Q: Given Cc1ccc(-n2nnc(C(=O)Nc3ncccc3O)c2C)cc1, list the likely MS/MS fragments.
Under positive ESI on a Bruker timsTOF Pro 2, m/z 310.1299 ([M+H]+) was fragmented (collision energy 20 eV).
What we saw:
low abundance, <5%:
111.056 [C5H7N2O+] / 147.056 / 151.051 / 189.103 / 240.114 / 264.114
less abundant, 5-30%:
137.035 [C6H5N2O2+] / 144.082 / 172.076 / 172.100 / 174.092 / 175.051 / 254.130 / 310.131 [C16H16N5O2+]
abundant, >30%:
132.082 / 282.124
Collision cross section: 177.3
